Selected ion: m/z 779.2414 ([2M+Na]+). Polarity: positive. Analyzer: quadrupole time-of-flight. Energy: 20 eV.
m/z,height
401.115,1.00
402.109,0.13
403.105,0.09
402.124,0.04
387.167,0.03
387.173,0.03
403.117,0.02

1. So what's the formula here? C18H22N2O5S
